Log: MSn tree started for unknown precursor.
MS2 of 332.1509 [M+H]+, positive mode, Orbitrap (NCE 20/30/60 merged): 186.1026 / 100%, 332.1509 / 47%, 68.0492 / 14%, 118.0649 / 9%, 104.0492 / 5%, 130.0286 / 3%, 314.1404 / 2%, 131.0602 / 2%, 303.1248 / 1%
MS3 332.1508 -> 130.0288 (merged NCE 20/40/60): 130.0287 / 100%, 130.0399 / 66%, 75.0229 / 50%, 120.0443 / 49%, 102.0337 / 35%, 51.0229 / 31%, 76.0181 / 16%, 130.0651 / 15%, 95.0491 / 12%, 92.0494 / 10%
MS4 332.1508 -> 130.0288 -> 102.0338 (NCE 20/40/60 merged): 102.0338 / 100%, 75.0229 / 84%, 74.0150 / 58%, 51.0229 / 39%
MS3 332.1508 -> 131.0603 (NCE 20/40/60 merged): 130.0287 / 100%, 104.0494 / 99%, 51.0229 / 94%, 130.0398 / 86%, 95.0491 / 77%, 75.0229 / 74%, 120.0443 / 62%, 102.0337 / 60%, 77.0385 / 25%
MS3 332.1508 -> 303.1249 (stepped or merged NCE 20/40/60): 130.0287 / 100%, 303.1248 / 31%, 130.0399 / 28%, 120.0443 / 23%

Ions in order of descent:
C19H18N5O+ -(C11H14N4)-> C8H4NO+ -(CO)-> C7H4N+
C19H18N5O+ -(C11H11N3O)-> C8H7N2+
C19H18N5O+ -(CH3N)-> C18H15N4O+
{"formula": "C19H17N5O", "smiles": "Cn1c(CCNC(=O)c2cccc(C#N)c2)nnc1-c1ccccc1"}
